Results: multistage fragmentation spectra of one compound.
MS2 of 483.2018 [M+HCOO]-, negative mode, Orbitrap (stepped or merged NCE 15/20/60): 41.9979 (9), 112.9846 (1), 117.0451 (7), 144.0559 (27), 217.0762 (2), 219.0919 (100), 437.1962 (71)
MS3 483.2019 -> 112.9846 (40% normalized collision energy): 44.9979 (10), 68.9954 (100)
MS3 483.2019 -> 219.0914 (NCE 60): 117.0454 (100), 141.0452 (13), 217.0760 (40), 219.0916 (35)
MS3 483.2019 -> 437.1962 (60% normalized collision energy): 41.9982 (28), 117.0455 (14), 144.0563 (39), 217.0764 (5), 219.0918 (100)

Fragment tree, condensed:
C28H27N4O4- -(C13H16N2O4)-> C15H11N2-
C28H27N4O4- -(CH2O2)-> C27H25N4O2-
Write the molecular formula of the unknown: C27H26N4O2. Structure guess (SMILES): COCCn1cc(C(=O)NC(Cc2ccccc2)c2nc3ccccc3[nH]2)c2ccccc21.
